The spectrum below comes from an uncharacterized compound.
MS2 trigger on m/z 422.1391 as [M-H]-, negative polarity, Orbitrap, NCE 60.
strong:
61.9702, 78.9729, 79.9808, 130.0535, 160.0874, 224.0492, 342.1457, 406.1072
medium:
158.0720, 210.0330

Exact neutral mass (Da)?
423.1477
Identify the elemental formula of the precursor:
C20H20N7O2S-
What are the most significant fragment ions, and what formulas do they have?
406.1072 C19H16N7O2S-; 160.0874 C9H10N3-; 79.9808 H2NO2S-
Composition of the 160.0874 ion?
C9H10N3-
Loss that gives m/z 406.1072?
CH4
Composition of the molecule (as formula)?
C20H21N7O2S
Number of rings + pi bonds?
14
Structural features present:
aniline nitrogen, sulfonamide, benzene ring, pyrazole, pyrimidine
Canonical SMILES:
Cc1ccc(Nc2nccc(N(C)c3ccc4c(C)[nH]nc4c3)n2)cc1S(N)(=O)=O
Identify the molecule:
VEGFR-2-IN-6
